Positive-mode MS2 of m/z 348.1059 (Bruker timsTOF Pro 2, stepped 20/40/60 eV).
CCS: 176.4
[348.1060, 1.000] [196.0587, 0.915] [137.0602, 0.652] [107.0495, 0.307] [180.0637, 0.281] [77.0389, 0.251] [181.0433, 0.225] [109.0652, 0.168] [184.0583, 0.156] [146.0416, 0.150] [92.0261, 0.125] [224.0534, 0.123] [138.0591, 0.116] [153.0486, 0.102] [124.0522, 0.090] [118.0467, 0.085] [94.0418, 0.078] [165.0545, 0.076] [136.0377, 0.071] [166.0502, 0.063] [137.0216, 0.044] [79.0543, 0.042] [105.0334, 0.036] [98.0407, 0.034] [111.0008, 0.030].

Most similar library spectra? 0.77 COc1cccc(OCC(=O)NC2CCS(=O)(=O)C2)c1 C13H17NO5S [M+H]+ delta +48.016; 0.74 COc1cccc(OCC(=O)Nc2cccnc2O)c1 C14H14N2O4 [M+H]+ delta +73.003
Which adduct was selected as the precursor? [M+H]+
Neutral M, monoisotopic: 347.0981
Give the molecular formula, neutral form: C15H16F3NO5
Elemental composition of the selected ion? C15H17F3NO5+
Annotated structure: COc1cccc(OCC(=O)N2CCC(C(=O)O)(C(F)(F)F)C2)c1
